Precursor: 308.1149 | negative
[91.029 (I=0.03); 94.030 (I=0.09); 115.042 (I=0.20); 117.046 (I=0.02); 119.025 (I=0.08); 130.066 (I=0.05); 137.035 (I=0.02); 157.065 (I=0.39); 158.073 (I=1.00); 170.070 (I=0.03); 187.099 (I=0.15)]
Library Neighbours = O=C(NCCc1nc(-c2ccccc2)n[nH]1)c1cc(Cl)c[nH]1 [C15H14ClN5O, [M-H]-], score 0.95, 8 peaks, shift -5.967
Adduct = [M-H]-
Candidate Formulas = C13H19ClF3N3 (+0.7 ppm), C16H15N5O2 (-1.3 ppm), C11H15F4N5O (+2.9 ppm); 28 CHNOPSFCl formulas within 10 ppm
Formula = C16H15N5O2
Fragments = 187.099 C10H11N4-, 158.073 C9H8N3-, 94.030 C5H4NO-
Smiles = O=C(NCCc1nc(-c2ccccc2)n[nH]1)c1ncccc1O
Instrument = Bruker timsTOF Pro 2
Collision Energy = 60 eV
Ccs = 174.9
